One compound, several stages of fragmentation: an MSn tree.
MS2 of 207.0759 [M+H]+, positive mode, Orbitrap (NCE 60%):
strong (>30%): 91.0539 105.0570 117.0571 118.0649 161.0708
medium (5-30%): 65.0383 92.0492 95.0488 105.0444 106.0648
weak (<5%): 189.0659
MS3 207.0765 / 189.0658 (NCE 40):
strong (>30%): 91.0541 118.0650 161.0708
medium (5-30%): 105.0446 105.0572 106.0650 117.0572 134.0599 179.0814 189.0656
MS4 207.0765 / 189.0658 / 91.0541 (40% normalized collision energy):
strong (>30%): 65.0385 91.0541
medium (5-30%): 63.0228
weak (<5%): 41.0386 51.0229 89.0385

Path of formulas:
C10H11N2O3+, minus H2O gives C10H9N2O2+
1. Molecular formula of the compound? C10H10N2O3
2. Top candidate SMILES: O=C(O)c1cccc(N2CCNC2=O)c1
